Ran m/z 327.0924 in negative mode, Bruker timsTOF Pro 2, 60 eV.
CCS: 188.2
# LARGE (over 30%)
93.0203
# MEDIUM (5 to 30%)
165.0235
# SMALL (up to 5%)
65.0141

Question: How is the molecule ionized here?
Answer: [M-H]-
Question: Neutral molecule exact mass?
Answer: 328.0994
Question: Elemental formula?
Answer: C16H16N4O2S
Question: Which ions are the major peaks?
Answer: 165.0235 C6H5N4S-
Question: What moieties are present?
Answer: ester, benzene ring, thiazole
Question: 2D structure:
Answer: Cc1cccc(C(C)OC(=O)c2sc(-c3nnc[nH]3)nc2C)c1
